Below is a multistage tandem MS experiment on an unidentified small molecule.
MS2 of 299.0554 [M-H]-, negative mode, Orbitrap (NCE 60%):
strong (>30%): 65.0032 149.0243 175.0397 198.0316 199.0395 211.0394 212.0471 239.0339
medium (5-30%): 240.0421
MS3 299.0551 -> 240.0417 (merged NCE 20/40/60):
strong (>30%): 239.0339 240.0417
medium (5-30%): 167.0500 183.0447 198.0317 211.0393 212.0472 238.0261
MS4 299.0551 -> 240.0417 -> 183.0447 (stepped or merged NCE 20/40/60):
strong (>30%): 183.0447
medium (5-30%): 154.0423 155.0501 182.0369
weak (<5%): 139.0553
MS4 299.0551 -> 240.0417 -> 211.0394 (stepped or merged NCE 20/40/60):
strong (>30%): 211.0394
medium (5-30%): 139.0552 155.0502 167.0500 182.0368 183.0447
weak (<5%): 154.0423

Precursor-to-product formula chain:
C16H11O6- -(C2H3O2)-> C14H8O4- -(CHO)-> C13H7O3-
formula: C16H12O6
smiles: COc1cc(O)cc2occ(-c3ccc(O)cc3O)c(=O)c12
name: Barpisoflavone A
main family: Fabaceae
